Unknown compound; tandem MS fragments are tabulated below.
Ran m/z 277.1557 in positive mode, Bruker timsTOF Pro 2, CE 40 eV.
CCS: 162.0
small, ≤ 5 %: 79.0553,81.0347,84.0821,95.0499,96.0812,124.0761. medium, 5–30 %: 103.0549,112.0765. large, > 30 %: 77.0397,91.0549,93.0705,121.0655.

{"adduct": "[M+H]+", "formula": "C15H20N2O3", "smiles": "CC1(C(=O)N2CCCc3occc3C2)CCC(=O)NC1"}
